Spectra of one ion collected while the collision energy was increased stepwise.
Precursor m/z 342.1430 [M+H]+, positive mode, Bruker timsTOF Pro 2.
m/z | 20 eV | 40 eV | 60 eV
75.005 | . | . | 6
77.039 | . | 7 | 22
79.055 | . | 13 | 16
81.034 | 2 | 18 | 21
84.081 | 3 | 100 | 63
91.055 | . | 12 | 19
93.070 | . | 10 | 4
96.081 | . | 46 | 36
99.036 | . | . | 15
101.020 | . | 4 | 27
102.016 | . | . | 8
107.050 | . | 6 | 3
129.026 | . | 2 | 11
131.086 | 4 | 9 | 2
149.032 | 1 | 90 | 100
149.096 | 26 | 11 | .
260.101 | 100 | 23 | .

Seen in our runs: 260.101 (C11H13F3N3O+) tops the low-energy scan, 149.032 (C5H4F3N2+) tops the high-energy scan.
Q: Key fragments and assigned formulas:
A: 260.101 C11H13F3N3O+; 149.096 C10H13O+; 149.032 C5H4F3N2+; 129.026 C5H3F2N2+; 99.036 C4H4FN2+; 96.081 C6H10N+; 84.081 C5H10N+; 81.034 C5H5O+
Q: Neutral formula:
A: C16H18F3N3O2
Q: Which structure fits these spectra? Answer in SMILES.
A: O=C(Cn1ccc(C(F)(F)F)n1)N1CCCCCC1c1ccco1
